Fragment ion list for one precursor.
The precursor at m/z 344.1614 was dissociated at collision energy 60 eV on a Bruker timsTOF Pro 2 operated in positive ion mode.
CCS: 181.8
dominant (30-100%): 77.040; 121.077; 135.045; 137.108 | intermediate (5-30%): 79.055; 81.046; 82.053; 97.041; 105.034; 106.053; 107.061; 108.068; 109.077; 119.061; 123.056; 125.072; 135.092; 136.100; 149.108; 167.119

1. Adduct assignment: [M+H]+
2. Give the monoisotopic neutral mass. 343.1532
3. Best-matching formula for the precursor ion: C18H22N3O4+
4. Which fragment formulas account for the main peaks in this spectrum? 167.119 C9H15N2O+, 149.108 C9H13N2+, 137.108 C8H13N2+, 135.092 C8H11N2+, 135.045 C8H7O2+, 121.077 C7H9N2+, 119.061 C7H7N2+, 77.040 C6H5+
5. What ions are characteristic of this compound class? 77.040 = phenyl
6. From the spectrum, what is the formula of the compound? C18H21N3O4
7. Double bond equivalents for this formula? 10
8. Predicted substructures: amide, benzene ring, imidazole
9. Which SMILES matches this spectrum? CCn1ccnc1C1OCCC1C(=O)NCc1cccc2c1OCO2
